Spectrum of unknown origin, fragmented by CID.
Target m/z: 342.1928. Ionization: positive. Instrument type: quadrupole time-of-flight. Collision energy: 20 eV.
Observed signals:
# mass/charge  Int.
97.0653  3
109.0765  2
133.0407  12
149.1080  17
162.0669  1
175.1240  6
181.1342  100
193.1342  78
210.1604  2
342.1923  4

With [M+H]+ as the ion type, we get M = 342.1928 - 1.0073 = 341.1855.
Taking C18H23N5O2 from the 32 candidates at 10 ppm (+1.0 ppm error, RDBE 10).
Fragment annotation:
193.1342 C11H17N2O+, loss of C7H7N3O
181.1342 C10H17N2O+, loss of C8H7N3O
175.1240 C11H15N2+, loss of C7H9N3O2
149.1080 C9H13N2+, loss of C9H11N3O2
133.0407 C7H5N2O+, loss of C11H19N3O
97.0653 C6H9O+, loss of C12H15N5O
Q: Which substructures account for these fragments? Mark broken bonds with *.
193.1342 *CC1CCCOC1c1cnn(CC)c1
181.1342 *C1CCCOC1c1cnn(CC)c1
133.0407 *C(=O)c1cc(C#N)[nH]c1C
97.0653 *CC1CCCOC1*
Identification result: 5-cyano-N-{[(2R,3S)-2-(1-ethyl-1H-pyrazol-4-yl)oxan-3-yl]methyl}-2-methyl-1H-pyrrole-3-carboxamide (C18H23N5O2) with SMILES CCn1cc(C2OCCCC2CNC(=O)c2cc(C#N)[nH]c2C)cn1.
